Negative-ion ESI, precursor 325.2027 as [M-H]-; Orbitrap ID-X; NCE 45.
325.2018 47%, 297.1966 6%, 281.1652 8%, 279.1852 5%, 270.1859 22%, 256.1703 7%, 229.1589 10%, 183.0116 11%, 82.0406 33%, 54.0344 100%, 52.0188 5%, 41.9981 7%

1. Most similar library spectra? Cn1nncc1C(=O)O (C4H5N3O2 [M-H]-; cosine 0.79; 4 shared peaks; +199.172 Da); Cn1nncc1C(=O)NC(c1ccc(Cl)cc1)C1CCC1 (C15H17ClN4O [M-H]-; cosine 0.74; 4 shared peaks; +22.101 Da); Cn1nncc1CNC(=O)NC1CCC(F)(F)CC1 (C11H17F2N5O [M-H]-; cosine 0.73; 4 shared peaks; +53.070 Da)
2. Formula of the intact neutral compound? C19H26N4O
3. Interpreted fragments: 229.1589 C16H21O-; 82.0406 C3H4N3-; 41.9981 CNO-
4. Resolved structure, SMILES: Cn1nncc1CNC(=O)c1ccc2c(c1)C(C)(C)CCC2(C)C
